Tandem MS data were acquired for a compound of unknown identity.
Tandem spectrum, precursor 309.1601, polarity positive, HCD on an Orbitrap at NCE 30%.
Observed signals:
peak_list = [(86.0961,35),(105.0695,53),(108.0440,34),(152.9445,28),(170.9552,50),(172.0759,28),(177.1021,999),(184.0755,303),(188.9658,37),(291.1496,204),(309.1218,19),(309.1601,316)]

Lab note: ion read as [M+H]+, so M = 309.1601 - 1.0073 = 308.1528 Da.
Within 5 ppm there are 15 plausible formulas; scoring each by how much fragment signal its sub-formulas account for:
C19H20N2O2 +1.1 ppm, 94%
C9H18F2N8O2 +2.4 ppm, 94%
C16H21FN2O3 -2.6 ppm, 76%
C14H21ClN6 +3.9 ppm, 80%
C9H21FN8OS -4.8 ppm, 94%
Tied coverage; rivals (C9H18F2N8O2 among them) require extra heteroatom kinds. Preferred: C19H20N2O2, +1.1 ppm, RDBE 11.
Fragment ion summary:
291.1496 C19H19N2O+, loss of water (H2O)
184.0755 C12H10NO+, loss of C7H11NO
177.1021 C10H13N2O+, loss of C9H8O
105.0695 C8H9+, loss of C11H12N2O2
Cleaved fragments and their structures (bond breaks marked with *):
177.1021 *Nc1cccc(N2CCCC2=O)c1
105.0695 *CCc1ccccc1
The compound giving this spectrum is N-[3-(2-oxopyrrolidin-1-yl)phenyl]-3-phenylpropanamide, C19H20N2O2, SMILES C1CCC(=O)N1c1cccc(NC(=O)CCc2ccccc2)c1.
